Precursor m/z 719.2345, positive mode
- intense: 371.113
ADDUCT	[2M+Na]+
FORMULA	C19H16N4O3
INSTRUMENT	Bruker timsTOF Pro 2
COLLISION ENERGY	stepped 20/40/60 eV
CCS	249.0
